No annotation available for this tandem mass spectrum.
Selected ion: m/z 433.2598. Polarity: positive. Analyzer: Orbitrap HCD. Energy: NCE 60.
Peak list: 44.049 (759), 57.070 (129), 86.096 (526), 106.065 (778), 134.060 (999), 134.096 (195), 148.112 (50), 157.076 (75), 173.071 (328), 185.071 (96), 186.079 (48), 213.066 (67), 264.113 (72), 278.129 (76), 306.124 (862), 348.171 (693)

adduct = [M+H]+
formula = C26H32N4O2
name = 2-[2-(1-butyl-5-oxopyrrolidin-3-yl)-1H-1,3-benzodiazol-1-yl]-N-phenyl-N-(propan-2-yl)acetamide
smiles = CCCCN1CC(c2nc3ccccc3n2CC(=O)N(c2ccccc2)C(C)C)CC1=O
